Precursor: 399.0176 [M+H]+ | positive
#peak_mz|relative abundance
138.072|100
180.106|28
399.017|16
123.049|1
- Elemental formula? C16H16BrFN2O2S
- Label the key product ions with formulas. 180.106 C10H13FN2+; 138.072 C8H9FN+
- What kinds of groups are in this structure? aniline nitrogen; sulfonamide; benzene ring; piperazine; aryl fluoride; aryl bromide
- Which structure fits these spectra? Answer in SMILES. N1(c2ccc(F)cc2)CCN(S(=O)(=O)c2cccc(Br)c2)CC1
- MS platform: Bruker timsTOF Pro 2
- CE: 20/40/60 eV combined
- CCS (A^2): 180.7
